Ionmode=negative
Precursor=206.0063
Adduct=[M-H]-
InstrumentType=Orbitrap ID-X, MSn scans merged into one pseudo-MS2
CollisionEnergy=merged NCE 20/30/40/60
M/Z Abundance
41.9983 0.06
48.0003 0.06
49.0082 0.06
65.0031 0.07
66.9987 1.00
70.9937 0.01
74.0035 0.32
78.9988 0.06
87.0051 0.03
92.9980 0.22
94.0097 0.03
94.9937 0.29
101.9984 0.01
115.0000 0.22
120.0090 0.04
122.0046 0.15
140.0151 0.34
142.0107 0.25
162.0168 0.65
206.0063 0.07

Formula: C7H4F3NO3
Smiles: O=C(O)c1cc(C(F)(F)F)c[nH]c1=O
